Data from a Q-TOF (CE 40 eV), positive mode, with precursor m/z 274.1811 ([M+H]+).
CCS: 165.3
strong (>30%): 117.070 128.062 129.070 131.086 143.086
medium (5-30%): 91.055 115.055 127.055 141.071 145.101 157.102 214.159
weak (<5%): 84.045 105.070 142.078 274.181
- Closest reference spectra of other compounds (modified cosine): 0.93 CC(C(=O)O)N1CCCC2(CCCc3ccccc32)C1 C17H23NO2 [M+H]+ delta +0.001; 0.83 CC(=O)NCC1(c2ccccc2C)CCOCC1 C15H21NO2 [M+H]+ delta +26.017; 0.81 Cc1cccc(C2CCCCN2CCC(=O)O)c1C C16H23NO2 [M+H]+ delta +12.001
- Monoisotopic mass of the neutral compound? 273.1729
- Neutral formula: C17H23NO2
- Determine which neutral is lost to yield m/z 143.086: C6H13NO2
- What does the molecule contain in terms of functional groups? carboxylic acid; tertiary amine; benzene ring; piperidine
- Molecular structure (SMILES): c1ccc2c(c1)CCCC21CCCN(CCC(=O)O)C1
